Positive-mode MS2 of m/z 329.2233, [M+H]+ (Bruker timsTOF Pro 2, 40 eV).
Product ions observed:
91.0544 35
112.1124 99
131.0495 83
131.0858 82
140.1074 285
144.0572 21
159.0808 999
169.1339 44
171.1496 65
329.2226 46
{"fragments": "159.0808 C11H11O+; 140.1074 C8H14NO+; 112.1124 C7H14N+", "formula": "C20H28N2O2", "smiles": "CCc1oc2ccccc2c1CN(C)C(=O)C1(C)CCN(C)CC1", "name": "N-[(2-ethyl-1-benzofuran-3-yl)methyl]-N,1,4-trimethylpiperidine-4-carboxamide"}
